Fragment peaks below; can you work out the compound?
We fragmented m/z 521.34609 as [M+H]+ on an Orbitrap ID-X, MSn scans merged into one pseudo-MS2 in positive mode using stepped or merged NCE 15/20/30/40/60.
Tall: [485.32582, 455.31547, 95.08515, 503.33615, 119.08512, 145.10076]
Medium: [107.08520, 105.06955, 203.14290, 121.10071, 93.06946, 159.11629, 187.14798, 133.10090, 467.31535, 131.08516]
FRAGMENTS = 503.33615 C30H47O6+; 485.32582 C30H45O5+; 455.31547 C29H43O4+; 119.08512 C9H11+; 95.08515 C7H11+
FORMULA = C30H48O7
SMILES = C12(C)CC(O)C(O)C(CO)(CO)C1CCC1(C)C2CC=C2C3CC(C)(C)CCC3(C(=O)O)C(O)CC21C
NAME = Platicodigenin
